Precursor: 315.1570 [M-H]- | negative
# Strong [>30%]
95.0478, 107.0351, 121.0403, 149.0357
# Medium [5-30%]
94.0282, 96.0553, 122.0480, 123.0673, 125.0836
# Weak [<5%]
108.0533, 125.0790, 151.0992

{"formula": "C15H20N6O2", "fragments": "149.0357 C7H5N2O2-, 121.0403 C6H5N2O-, 107.0351 C4H3N4-", "smiles": "COc1ccc(NC(=O)C2Cn3c(C)nnc3CN2C)c(C)n1", "name": "N-(6-methoxy-2-methylpyridin-3-yl)-3,7-dimethyl-5H,6H,7H,8H-[1,2,4]triazolo[4,3-a]pyrazine-6-carboxamide", "instrument": "Bruker timsTOF Pro 2", "collision_energy": "60 eV", "ccs": "200.2"}
